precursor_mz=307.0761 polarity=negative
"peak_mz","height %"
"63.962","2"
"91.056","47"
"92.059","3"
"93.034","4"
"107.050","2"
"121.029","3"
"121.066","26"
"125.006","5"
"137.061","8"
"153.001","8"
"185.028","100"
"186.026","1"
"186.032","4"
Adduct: [M-H]-
Formula: C14H16N2O4S
Rdbe: 8
Smiles: COCc1ccccc1S(=O)(=O)Nc1nocc1C1CC1
Instrument: Bruker timsTOF Pro 2
Collision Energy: 40 eV
Ccs: 168.2
